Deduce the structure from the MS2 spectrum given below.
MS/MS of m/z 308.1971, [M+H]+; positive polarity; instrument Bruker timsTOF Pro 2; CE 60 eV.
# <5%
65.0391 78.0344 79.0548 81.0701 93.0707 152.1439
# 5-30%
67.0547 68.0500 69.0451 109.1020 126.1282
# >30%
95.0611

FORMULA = C16H25N3O3
GROUPS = ester, amide, methoxy, pyrazole
NAME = methyl 4-ethyl-1-[2-(1H-pyrazol-1-yl)propanamido]cyclohexane-1-carboxylate
SMILES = CCC1CCC(NC(=O)C(C)n2cccn2)(C(=O)OC)CC1
